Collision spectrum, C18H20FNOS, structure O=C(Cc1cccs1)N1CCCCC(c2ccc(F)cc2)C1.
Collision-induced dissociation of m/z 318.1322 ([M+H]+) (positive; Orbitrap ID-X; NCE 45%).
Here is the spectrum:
318.132 4 C18H21FNOS+
220.113 12 C13H15FNO+
194.134 21 C12H17FN+
192.118 6 C12H15FN+
177.071 2 C11H10FO+
175.091 3 C12H12F+
149.076 5 C10H10F+
135.060 24 C9H8F+
126.037 6 C6H8NS+
125.005 7 C6H5OS+
123.060 3 C8H8F+
109.044 100 C7H6F+
99.026 11 C5H7S+
98.096 6 C6H12N+
98.060 10 C5H8NO+
97.010 39 C5H5S+
96.080 4 C6H10N+
84.080 3 C5H10N+
81.069 5 C6H9+
70.065 5 C4H8N+
